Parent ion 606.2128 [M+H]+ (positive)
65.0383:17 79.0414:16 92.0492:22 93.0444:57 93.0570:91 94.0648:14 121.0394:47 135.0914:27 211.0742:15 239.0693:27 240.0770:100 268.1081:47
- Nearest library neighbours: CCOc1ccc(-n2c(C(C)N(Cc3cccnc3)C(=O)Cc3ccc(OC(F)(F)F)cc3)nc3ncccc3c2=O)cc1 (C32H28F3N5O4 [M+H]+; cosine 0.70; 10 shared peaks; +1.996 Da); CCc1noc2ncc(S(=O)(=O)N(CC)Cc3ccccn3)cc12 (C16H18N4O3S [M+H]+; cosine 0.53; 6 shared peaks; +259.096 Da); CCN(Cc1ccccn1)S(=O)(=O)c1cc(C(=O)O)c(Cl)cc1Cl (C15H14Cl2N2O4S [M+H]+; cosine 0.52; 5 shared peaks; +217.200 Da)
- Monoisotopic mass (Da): 605.2050
- Formula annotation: C32H27F4N5O3
- Which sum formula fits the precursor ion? C32H28F4N5O3+
- Peak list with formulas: 268.1081 C15H14N3O2+; 240.0770 C13H10N3O2+; 135.0914 C8H11N2+
- Any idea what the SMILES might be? CCOc1ccc(-n2c(C(C)N(Cc3cccnc3)C(=O)Cc3ccc(F)c(C(F)(F)F)c3)nc3ncccc3c2=O)cc1
- Instrument: Orbitrap ID-X, MSn scans merged into one pseudo-MS2
- Energy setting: stepped or merged NCE 20/30/40/60
